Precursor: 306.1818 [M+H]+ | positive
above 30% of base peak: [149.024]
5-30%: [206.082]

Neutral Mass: 305.1739
Candidate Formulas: C16H23N3O3 (+1.9 ppm), C15H28ClNO3 (-4.1 ppm), C14H20FN7 (-6.2 ppm), C16H23F4N (-7.0 ppm); 16 CHNOPSFCl formulas within 10 ppm
Formula: C16H23N3O3
Precursor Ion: C16H24N3O3+
Fragments: 206.082 C11H12NO3+, 149.024 C8H5O3+
Rdbe: 7
Smiles: CC(CNC(=O)c1cccc2c1OCO2)N1CCN(C)CC1
Instrument: Bruker timsTOF Pro 2
Collision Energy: 40 eV
Ccs: 171.6
